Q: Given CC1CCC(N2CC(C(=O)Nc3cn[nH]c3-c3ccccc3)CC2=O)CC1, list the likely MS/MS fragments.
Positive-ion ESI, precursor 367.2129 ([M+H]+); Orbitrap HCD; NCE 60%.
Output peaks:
55.018=12 [C3H3O+]
55.054=93 [C4H7+]
69.070=8 [C5H9+]
84.044=21 [C4H6NO+]
97.101=42 [C7H13+]
106.065=14 [C7H8N+]
126.128=17 [C8H16N+]
133.076=48 [C8H9N2+]
159.079=13 [C9H9N3+]
160.087=100 [C9H10N3+]
182.072=13 [C11H8N3+]
186.066=5 [C10H8N3O+]
196.087=23 [C12H10N3+]
214.098=56 [C12H12N3O+]
224.082=14 [C13H10N3O+]
242.093=21 [C13H12N3O2+]
